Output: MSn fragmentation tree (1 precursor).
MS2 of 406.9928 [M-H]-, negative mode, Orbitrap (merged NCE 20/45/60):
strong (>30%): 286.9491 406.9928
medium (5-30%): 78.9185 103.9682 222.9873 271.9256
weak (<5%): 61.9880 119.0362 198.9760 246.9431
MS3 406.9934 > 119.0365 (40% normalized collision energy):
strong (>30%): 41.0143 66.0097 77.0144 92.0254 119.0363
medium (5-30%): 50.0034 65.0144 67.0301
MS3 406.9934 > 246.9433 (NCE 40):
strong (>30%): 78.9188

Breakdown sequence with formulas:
C14H12BrN6O2S- -(C6H4N6)-> C8H8BrO2S-
{"formula": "C14H13BrN6O2S", "smiles": "CCc1cc(S(=O)(=O)Nc2ncnn2-c2ncccn2)ccc1Br"}
